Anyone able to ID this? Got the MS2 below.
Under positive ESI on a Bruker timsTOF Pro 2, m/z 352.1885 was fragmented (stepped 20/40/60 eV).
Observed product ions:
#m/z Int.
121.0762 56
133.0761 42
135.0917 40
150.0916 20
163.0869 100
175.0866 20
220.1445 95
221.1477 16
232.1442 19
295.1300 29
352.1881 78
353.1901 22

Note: [M+H]+ assumed; M = 352.1885 - 1.0073 = 351.1812 Da.
formula_candidates=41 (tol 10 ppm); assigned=C18H21N7O; error=+1.3 ppm; rdbe=12
Identify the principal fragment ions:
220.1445 C12H18N3O+, loss of C6H4N4
163.0869 C9H11N2O+, loss of C9H11N5
135.0917 C8H11N2+, loss of C10H11N5O
133.0761 C8H9N2+, loss of C10H13N5O
121.0762 C7H9N2+, loss of C11H13N5O
Fragment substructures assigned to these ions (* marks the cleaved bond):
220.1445 *C1CCC(=O)N(C2CC2)C1c1nccn1C
Note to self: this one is C1CC1N1C(=O)CCC(CNc2nccc(C#N)n2)C1c1nccn1C, C18H21N7O.
